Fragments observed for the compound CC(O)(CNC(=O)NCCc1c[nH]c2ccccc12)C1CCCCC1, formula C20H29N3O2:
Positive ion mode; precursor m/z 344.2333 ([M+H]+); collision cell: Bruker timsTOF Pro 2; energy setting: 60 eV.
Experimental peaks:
strong (>30%): 144.082 [C10H10N+]
medium (5-30%): 81.070 [C6H9+] 115.055 [C9H7+] 117.071 127.055 [C10H7+] 132.082 [C9H10N+] 143.074 [C10H9N+]
weak (<5%): 79.054 [C6H7+] 91.054 [C7H7+] 117.058 [C8H7N+] 128.055
